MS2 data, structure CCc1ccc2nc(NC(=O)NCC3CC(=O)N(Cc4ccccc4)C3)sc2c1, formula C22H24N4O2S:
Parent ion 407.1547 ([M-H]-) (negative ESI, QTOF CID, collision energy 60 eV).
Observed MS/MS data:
large, >30%: 150.039 177.050. medium, 5-30%: 148.011.
Ion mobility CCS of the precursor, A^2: 203.3
